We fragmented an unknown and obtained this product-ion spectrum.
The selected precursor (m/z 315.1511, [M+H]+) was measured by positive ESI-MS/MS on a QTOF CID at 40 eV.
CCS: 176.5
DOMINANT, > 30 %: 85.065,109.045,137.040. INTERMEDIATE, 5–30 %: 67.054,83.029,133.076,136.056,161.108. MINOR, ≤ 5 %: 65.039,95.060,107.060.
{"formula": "C18H19FN2O2", "name": "4-fluoro-3-methyl-N-[(oxolan-2-yl)methyl]-N-(pyridin-4-yl)benzamide", "smiles": "C1COC(CN(C(=O)c2ccc(F)c(C)c2)c2ccncc2)C1"}
